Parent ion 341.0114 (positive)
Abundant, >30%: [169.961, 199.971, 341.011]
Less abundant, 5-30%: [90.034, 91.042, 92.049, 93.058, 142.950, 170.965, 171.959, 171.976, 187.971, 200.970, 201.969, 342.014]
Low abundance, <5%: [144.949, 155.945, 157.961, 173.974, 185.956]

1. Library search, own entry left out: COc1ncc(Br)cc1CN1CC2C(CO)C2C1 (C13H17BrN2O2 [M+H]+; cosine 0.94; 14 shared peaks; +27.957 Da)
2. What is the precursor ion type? [M+H]+
3. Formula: C11H12BrF3N2O2
4. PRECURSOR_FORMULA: C11H13BrF3N2O2+
5. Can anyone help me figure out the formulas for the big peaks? 171.976 C6H7BrN+, 93.058 C6H7N+, 91.042 C6H5N+
6. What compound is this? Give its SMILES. c1c(Br)cnc(OC)c1CNC(=O)C(C)C(F)(F)F
7. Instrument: Bruker timsTOF Pro 2
8. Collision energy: stepped 20/40/60 eV
9. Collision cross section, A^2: 160.7
